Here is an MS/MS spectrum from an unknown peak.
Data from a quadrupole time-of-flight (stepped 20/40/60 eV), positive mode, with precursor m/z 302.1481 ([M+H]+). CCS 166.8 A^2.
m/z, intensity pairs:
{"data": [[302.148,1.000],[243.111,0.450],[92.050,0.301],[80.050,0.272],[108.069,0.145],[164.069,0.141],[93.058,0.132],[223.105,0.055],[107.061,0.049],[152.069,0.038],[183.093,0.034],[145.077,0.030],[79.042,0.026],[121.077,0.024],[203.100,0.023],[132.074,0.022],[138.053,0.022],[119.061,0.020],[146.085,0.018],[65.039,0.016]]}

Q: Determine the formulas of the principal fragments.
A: 243.111 C12H14F3N2+; 164.069 C7H9F3N+; 108.069 C6H8N2+; 92.050 C6H6N+; 80.050 C5H6N+
Q: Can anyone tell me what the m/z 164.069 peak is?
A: C7H9F3N+
Q: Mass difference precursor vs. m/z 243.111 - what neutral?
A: C2H5NO
Q: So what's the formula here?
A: C14H18F3N3O
Q: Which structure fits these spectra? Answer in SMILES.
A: C1CC(C(F)(F)F)N(Cc2ccncc2)CC1NC(C)=O
